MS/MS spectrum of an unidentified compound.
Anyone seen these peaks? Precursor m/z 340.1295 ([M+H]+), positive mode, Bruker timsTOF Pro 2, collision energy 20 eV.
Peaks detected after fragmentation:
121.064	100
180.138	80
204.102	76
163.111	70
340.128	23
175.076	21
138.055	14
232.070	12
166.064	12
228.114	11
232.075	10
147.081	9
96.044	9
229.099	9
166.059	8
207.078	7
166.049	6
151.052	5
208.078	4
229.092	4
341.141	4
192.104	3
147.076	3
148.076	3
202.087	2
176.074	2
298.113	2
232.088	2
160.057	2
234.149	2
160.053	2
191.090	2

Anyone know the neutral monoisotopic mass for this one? 339.1219. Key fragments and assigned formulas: 204.102 C12H14NO2+; 175.076 C11H11O2+; 121.064 C8H9O+. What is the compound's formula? C18H17N3O4. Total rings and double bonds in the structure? 12. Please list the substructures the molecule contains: amide, methoxy, benzene ring, furan. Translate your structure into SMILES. c1ccc(-c2nc(CNC(=O)C3CC3c3ccc(OC)cc3)no2)o1.
